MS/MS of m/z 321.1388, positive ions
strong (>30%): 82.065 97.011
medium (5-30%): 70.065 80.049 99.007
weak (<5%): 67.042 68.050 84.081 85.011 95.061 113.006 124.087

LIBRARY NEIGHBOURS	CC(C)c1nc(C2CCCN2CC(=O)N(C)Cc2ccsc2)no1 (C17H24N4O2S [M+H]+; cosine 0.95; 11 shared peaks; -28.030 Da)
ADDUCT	[M+H]+
FORMULA	C15H20N4O2S
FRAGMENTS	97.011 C5H5S+, 84.081 C5H10N+, 82.065 C5H8N+, 80.049 C5H6N+, 70.065 C4H8N+
DIAGNOSTIC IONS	70.065 = pyrrolinium (proline/pyrrolidine immonium)
GROUPS	amide, tertiary amine, pyrrolidine, thiophene
SMILES	Cc1nc(C2CCCN2CC(=O)N(C)Cc2ccsc2)no1
NAME	N-methyl-2-[2-(5-methyl-1,2,4-oxadiazol-3-yl)pyrrolidin-1-yl]-N-[(thiophen-3-yl)methyl]acetamide
INSTRUMENT	Bruker timsTOF Pro 2
COLLISION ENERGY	60 eV
CCS	173.8
